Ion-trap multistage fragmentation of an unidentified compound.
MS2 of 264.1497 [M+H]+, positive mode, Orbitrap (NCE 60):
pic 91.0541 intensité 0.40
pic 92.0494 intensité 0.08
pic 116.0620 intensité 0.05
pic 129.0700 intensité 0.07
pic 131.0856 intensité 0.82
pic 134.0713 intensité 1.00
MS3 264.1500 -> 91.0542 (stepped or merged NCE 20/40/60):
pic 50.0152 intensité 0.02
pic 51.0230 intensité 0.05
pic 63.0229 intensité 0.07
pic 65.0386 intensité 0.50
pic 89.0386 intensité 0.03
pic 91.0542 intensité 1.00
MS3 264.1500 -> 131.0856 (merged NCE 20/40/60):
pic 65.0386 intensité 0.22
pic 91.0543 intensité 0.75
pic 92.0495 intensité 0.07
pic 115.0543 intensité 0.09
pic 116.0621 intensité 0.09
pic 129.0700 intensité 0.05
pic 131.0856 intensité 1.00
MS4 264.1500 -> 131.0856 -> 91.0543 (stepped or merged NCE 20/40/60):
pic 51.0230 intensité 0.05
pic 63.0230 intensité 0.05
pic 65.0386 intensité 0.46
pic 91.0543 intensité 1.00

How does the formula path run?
C17H18N3+ -(C10H11N3)-> C7H7+
C17H18N3+ -(C7H7N3)-> C10H11+ -(C3H4)-> C7H7+
Formula	C17H17N3
Smiles	c1ccc2c(c1)CCCC2Nc1nc2ccccc2[nH]1
